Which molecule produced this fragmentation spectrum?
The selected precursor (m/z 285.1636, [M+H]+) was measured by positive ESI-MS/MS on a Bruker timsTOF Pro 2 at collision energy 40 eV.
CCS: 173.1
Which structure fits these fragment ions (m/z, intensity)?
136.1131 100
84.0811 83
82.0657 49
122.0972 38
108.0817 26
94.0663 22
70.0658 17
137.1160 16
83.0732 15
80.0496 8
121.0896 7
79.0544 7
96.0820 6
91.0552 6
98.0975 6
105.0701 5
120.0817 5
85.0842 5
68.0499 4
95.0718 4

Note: [M+H]+ assumed; M = 285.1636 - 1.0073 = 284.1563 Da.
Formula: C14H24N2O2S, +1.7 ppm, RDBE 4 (one of 19 candidates at 10 ppm).
Given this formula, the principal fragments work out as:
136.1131 C9H14N+, loss of C5H11NO2S
122.0972 C8H12N+, loss of C6H13NO2S
108.0817 C7H10N+, loss of C7H15NO2S
94.0663 C6H8N+, loss of C8H17NO2S
84.0811 C5H10N+, loss of C9H15NO2S; tetrahydropyridinium (piperidine type)
82.0657 C5H8N+, loss of C9H17NO2S
70.0658 C4H8N+, loss of C10H17NO2S
The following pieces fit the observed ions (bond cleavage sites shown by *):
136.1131 *C1CCCN(CC#CC)C1
84.0811 *NC1CCCC1
82.0657 *NC1CCCC1
Solution: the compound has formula C14H24N2O2S and SMILES CC#CCN1CCCC(S(=O)(=O)NC2CCCC2)C1.
